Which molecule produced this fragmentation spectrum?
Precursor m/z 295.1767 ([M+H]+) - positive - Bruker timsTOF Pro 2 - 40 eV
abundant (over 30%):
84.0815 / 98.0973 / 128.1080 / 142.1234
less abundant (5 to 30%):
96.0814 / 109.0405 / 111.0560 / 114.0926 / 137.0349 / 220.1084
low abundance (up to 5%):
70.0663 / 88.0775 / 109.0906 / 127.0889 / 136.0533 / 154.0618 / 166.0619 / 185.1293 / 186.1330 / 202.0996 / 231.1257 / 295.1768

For [M+H]+ the neutral molecule weighs 295.1767 - 1.0073 = 294.1694.
15 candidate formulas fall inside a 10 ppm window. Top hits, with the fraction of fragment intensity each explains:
C14H22N4O3 +0.8 ppm, 98%
C9H23ClN8O +3.7 ppm, 96%
C8H23N8O2P +4.3 ppm, 95%
C10H18N10O +9.9 ppm, 99%
Explained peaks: C14H22N4O3 ties C10H18N10O. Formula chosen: C14H22N4O3 (+0.8 ppm, RDBE 6).
Main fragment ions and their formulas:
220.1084 C11H14N3O2+, loss of C3H9NO
142.1234 C8H16NO+, loss of C6H7N3O2
128.1080 C7H14NO+, loss of C7H9N3O2
98.0973 C6H12N+, loss of C8H11N3O3
84.0815 C5H10N+, loss of C9H13N3O3
All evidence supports C14H22N4O3 with the connectivity COc1cc(C(=O)NCC2CCCN2CCCO)ncn1.
